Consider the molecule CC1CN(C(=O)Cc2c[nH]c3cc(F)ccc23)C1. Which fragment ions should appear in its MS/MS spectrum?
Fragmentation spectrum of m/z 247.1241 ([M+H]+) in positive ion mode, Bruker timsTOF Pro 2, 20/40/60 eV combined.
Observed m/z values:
Mz = [72.0809, 75.0232, 101.0388, 121.0453, 128.0500, 146.0405, 148.0564, 247.1246]
i = [6, 3, 13, 2, 9, 4, 100, 26]
CCS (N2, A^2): 157.1
